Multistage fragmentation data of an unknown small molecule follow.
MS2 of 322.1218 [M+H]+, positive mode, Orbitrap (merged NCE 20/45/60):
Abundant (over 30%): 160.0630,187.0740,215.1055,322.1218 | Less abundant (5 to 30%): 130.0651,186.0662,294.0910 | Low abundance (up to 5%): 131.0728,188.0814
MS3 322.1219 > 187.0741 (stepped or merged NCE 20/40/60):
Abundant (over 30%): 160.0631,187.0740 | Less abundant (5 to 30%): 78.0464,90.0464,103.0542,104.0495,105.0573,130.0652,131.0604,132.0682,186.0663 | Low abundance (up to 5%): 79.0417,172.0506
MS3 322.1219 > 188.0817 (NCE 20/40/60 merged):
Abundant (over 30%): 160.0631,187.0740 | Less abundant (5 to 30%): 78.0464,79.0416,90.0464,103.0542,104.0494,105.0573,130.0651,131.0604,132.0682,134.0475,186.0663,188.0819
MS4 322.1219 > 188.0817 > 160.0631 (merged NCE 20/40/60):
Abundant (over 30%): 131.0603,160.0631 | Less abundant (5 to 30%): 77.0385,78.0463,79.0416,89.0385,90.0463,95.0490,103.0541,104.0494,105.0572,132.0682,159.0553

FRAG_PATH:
C15H20N3O3S+ -(C5H11O2S)-> C10H9N3O+
C15H20N3O3S+ -(C5H10O2S)-> C10H10N3O+ -(CH2N)-> C9H8N2O+
{"formula": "C15H19N3O3S", "smiles": "CCCS(=O)(=O)Nc1cccc(-c2ccc(OCC)nn2)c1"}
